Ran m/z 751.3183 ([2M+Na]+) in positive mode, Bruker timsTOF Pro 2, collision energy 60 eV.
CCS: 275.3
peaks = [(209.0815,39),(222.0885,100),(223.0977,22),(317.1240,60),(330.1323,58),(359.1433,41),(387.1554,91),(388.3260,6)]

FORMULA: C19H20N6O2
RDBE: 13
SMILES: Cc1ccc(OCc2cccc(C(=O)N3CCCC3c3nnn[nH]3)c2)cn1
